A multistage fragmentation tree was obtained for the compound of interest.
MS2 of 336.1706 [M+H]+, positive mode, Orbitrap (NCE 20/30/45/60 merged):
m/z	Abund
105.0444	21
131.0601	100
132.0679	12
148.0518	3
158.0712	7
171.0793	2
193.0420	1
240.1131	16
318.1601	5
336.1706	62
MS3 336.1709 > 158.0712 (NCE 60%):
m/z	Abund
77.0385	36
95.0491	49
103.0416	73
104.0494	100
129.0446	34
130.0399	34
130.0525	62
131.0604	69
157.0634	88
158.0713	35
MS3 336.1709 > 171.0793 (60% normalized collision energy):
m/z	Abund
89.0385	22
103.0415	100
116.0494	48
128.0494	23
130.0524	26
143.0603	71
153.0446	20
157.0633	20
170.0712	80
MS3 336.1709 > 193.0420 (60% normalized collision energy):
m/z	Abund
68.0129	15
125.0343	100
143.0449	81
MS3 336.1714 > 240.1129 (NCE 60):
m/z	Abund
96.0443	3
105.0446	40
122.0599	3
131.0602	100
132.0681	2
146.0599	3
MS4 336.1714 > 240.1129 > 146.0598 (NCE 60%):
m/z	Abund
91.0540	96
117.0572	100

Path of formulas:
C20H22N3O2+ -(C6H8O)-> C14H14N3O+ -(C5H6N2)-> C9H8NO+
formula: C20H21N3O2
smiles: O=C(Nc1cccc(OCc2cn3ccccc3n2)c1)C1CCCC1
